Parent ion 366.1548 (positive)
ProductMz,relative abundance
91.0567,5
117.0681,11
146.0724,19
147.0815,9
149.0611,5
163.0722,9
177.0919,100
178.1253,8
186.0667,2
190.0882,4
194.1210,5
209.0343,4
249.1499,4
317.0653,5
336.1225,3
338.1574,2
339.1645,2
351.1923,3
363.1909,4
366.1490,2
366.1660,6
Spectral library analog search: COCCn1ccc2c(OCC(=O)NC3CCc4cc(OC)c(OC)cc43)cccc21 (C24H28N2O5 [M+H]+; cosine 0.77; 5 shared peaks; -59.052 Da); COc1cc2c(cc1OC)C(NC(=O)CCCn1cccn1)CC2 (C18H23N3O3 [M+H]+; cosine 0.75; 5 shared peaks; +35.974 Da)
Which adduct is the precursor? [M+H]+
Give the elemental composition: C19H19N5O3
Write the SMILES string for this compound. c12cc(OC)c(OC)cc1CCN(C(=O)c1ccccc1-n1cnnn1)C2
Which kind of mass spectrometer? Bruker timsTOF Pro 2
CE: 20 eV
CCS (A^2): 190.6
